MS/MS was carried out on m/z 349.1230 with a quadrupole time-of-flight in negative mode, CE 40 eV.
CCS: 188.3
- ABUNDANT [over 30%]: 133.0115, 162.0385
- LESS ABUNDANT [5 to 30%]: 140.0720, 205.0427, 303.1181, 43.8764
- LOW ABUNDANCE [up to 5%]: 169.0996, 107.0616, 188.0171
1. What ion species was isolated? [M+HCOO]-
2. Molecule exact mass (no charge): 304.1245
3. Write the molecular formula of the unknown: C16H20N2O2S
4. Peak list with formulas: 303.1181 C16H19N2O2S-, 205.0427 C10H9N2OS-, 169.0996 C8H13N2O2-, 162.0385 C9H8NS-, 140.0720 C7H10NO2-, 133.0115 C8H5S-, 107.0616 C6H7N2-
5. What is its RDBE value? 8
6. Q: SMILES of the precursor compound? O=C(NCc1cc2ccccc2s1)NC1CCCC(O)C1
7. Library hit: 3-[(1-benzothiophen-2-yl)methyl]-1-(3-hydroxycyclohexyl)urea
